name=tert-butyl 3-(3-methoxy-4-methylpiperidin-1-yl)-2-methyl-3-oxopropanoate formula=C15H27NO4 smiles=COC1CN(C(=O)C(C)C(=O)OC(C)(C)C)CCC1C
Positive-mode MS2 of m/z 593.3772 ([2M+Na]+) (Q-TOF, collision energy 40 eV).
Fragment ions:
strong (>30%): 252.121 [C11H19NNaO4+]
medium (5-30%): 152.105 [C7H15NNaO+] 208.132 [C10H19NNaO2+] 308.184 [C15H27NNaO4+]
